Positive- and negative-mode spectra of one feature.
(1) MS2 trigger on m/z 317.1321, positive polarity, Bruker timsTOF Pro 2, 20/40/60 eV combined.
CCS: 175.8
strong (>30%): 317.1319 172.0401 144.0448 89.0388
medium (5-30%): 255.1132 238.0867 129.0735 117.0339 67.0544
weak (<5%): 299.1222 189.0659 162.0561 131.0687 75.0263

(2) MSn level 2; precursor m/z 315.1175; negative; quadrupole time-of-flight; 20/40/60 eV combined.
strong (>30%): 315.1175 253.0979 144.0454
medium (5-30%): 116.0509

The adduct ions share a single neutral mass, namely 316.1248 from 317.1321 as [M+H]+, 316.1248 from 315.1175 as [M-H]-.
Molecular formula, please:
C17H20N2O2S
Major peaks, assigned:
from the [M+H]+ precursor, 255.1132 C15H15N2O2+, 172.0401 C10H6NO2+, 144.0448 C9H6NO+, 129.0735 C7H13S+, 67.0544 C5H7+
Deduced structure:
CCSC1CCCC1NC(=O)c1cc2ccccc2c(=O)[nH]1
Proposed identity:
N-[2-(ethylsulfanyl)cyclopentyl]-1-oxo-1,2-dihydroisoquinoline-3-carboxamide
